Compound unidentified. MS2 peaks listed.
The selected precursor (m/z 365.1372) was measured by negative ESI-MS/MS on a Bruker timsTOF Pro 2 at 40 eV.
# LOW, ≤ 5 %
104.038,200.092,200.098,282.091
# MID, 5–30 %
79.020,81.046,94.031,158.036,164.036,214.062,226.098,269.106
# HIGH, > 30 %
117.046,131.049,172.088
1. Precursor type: [M-H]-
2. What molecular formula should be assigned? C18H18N6O3
3. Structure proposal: CC(NC(=O)c1ccco1)C(=O)Nc1cccc(-c2nnnn2C2CC2)c1
